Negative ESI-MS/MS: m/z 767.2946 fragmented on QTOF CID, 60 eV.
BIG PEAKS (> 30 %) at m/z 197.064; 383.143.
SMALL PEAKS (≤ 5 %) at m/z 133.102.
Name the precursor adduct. [2M-H]-. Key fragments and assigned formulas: 197.064 C10H13O2S-, 133.102 C10H13-. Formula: C21H24N2O3S. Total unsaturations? 11. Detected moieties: aniline nitrogen; sulfonamide; benzene ring; pyridine. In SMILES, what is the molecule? CCc1cc(=O)c2cc(NS(=O)(=O)c3ccc(CC(C)C)cc3)ccc2[nH]1. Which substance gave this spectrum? N-(2-ethyl-4-oxo-1,4-dihydroquinolin-6-yl)-4-(2-methylpropyl)benzene-1-sulfonamide.
